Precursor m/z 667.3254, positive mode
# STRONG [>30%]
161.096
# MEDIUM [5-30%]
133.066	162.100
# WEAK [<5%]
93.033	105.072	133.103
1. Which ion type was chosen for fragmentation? [2M+H]+
2. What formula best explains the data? C18H23NO5
3. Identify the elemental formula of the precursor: C36H47N2O10+
4. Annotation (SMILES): c12cccc(CC)c1OCCC2NC(=O)C1=CC(O)C(O)C(O)C1
5. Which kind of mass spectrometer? Bruker timsTOF Pro 2
6. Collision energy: 60 eV
7. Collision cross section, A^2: 263.8
